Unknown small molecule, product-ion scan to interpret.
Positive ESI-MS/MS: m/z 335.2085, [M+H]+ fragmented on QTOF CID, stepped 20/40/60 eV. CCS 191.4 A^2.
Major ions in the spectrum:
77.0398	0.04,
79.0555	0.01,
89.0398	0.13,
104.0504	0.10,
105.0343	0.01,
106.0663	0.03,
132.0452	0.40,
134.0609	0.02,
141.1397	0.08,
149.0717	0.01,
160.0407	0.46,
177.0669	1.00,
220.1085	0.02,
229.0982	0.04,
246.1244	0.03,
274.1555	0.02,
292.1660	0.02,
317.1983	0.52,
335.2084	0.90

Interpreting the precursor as [M+H]+ gives M = 335.2085 - 1.0073, i.e. 334.2012 Da.
Entry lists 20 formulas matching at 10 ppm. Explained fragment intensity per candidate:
C10H26N10OS +0.1 ppm, 75%
C17H26N4O3 +2.2 ppm, 99%
C12H27ClN8O +4.8 ppm, 73%
Best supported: C17H26N4O3, mass error +2.2 ppm, RDBE 7.
Top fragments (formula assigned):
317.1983 C17H25N4O2+, loss of water (H2O)
177.0669 C9H9N2O2+, loss of C8H18N2O
160.0407 C9H6NO2+, loss of C8H21N3O
141.1397 C8H17N2+, loss of C9H10N2O3
132.0452 C8H6NO+, loss of C9H21N3O2
104.0504 C7H6N+, loss of C10H21N3O3
89.0398 C7H5+, loss of C10H22N4O3
Product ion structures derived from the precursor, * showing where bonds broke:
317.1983 *C(C)(C)CN1CCN(C(=O)c2ccc(CNC(N)=O)cc2)CC1
177.0669 *C(=O)c1ccc(CNC(N)=O)cc1
160.0407 *C(=O)NCc1ccc(C(*)=O)cc1
141.1397 *N1CCN(CC(*)(C)C)CC1
Record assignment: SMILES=CC(C)(O)CN1CCN(C(=O)c2ccc(CNC(N)=O)cc2)CC1; formula=C17H26N4O3
